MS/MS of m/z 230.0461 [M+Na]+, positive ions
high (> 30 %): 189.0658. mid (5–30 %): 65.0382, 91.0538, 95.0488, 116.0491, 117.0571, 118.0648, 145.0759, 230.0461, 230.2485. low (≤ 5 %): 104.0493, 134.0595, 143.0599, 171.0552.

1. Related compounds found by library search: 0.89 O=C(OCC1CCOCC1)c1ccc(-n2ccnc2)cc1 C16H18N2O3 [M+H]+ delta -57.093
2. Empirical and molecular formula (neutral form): C7H13NO4S
3. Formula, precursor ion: C7H13NNaO4S+
4. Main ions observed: 95.0488 C6H7O+; 65.0382 C5H5+
5. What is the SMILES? CS(=O)(=O)N1CCCCC1C(=O)O
6. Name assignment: 1-(methylsulfonyl)piperidine-2-carboxylic acid
7. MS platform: Orbitrap ID-X
8. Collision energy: stepped or merged NCE 20/30/60
